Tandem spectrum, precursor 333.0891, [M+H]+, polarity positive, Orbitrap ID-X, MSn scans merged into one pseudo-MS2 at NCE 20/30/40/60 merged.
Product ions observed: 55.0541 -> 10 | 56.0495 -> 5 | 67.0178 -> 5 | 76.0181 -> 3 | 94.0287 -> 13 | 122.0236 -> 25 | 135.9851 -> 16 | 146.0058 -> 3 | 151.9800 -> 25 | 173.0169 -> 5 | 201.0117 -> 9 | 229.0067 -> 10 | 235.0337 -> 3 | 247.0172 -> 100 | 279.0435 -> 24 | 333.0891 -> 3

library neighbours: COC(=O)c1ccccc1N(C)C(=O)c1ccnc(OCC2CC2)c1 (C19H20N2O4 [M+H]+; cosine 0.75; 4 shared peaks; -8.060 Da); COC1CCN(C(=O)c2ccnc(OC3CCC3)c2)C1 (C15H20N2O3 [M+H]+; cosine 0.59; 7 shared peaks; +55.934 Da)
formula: C16H16N2O4S
fragments: 279.0435 C12H11N2O4S+; 247.0172 C11H7N2O3S+; 229.0067 C11H5N2O2S+; 151.9800 C6H2NO2S+; 135.9851 C6H2NOS+; 122.0236 C6H4NO2+; 94.0287 C5H4NO+; 55.0541 C4H7+
rdbe: 10
smiles: O=C(Nc1sccc1C(=O)OC)c1ccnc(OCC2CC2)c1
